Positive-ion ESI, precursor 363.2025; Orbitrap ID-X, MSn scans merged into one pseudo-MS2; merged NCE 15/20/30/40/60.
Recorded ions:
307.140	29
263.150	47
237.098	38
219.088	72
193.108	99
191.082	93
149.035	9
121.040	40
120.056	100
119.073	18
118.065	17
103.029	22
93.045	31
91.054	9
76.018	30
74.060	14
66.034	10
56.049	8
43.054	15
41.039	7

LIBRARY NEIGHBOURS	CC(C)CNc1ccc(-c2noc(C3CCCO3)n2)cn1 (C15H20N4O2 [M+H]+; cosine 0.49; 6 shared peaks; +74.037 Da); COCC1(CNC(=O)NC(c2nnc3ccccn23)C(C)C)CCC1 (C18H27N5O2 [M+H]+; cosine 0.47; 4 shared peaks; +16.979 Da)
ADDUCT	[M+H]+
NEUTRAL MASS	362.1954
CANDIDATE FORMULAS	C18H26N4O4 (-0.5 ppm), C12H27N8O3P (+2.3 ppm), C13H29F3N4O2S (-3.1 ppm); 23 CHNOPSFCl formulas within 5 ppm
FORMULA	C18H26N4O4
FRAGMENTS	263.150 C13H19N4O2+, 219.088 C10H11N4O2+, 193.108 C9H13N4O+, 191.082 C10H11N2O2+, 120.056 C6H6N3+
NEUTRAL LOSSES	C5H8O2 (a Boc group, as isobutene + CO2) to 263.150
GROUPS	amide; carbamate; pyridine
SMILES	CC(C)C(=O)Nc1ncccc1C(=O)NC1CN(C(=O)OC(C)(C)C)C1
